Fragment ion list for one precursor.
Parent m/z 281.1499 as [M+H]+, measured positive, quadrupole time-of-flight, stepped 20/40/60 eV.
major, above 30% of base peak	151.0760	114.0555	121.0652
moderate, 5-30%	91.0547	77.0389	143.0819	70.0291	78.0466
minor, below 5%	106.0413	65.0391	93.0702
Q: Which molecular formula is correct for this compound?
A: C14H20N2O4
Q: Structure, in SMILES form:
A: COc1ccc(CNC(=O)N2CCOCC2)c(OC)c1
Q: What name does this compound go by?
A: N-[(2,4-dimethoxyphenyl)methyl]morpholine-4-carboxamide
